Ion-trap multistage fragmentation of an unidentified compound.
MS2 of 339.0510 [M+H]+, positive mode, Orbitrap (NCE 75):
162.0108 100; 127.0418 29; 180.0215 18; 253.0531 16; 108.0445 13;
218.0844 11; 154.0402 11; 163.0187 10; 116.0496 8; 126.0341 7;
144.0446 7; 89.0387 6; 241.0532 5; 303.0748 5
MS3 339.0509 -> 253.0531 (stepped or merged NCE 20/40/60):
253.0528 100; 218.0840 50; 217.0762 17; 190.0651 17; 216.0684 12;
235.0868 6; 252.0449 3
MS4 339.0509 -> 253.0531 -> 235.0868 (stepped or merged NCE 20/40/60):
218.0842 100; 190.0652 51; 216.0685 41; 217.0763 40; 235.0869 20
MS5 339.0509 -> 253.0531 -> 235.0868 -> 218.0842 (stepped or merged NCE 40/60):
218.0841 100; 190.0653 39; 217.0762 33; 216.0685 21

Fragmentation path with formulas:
C16H11ClF3N2O+ -(CHF3O)-> C15H10ClN2+
Formula: C16H10ClF3N2O
Smiles: FC(F)(F)Oc1ccc(Nc2ccc3cccc(Cl)c3n2)cc1
